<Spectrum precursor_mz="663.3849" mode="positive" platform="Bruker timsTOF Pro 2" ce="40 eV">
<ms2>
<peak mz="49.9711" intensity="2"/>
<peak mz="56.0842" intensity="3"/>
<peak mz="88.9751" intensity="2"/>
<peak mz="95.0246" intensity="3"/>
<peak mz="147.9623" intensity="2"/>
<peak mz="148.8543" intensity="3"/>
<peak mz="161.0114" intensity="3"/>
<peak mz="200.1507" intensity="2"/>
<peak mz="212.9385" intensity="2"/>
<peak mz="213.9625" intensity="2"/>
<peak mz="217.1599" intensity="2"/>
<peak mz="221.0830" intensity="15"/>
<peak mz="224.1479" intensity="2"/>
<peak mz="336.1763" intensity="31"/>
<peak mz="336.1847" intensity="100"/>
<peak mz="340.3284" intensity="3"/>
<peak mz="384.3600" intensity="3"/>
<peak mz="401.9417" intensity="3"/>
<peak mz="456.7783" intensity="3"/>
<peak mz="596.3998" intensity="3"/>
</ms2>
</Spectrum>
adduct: [2M+H]+
formula: C18H25N3O3
groups: amide; urea; benzene ring; pyrrolidine
smiles: CNC(=O)c1ccc(CNC(=O)N2CCC3(CCCOC3)C2)cc1
name: N-{[4-(methylcarbamoyl)phenyl]methyl}-7-oxa-2-azaspiro[4.5]decane-2-carboxamide
